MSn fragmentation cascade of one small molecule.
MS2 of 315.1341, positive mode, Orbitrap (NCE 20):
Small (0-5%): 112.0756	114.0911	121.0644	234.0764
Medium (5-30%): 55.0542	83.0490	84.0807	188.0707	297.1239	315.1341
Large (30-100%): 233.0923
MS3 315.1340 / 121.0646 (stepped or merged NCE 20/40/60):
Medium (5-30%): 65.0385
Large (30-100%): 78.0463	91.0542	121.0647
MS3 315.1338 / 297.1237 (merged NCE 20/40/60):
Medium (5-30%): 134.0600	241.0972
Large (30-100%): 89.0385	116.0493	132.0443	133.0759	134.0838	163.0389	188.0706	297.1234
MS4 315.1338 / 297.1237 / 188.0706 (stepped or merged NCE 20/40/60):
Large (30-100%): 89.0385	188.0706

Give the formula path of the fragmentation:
C17H19N2O4+, minus C9H10N2O3 gives C8H9O+
C17H19N2O4+, minus H2O gives C17H17N2O3+, minus C6H7NO gives C11H10NO2+
- Which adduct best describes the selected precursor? [M+H]+
- Elemental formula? C17H18N2O4
- SMILES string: O=C(NCc1cc(-c2ccc3c(c2)OCCO3)on1)C1CCC1
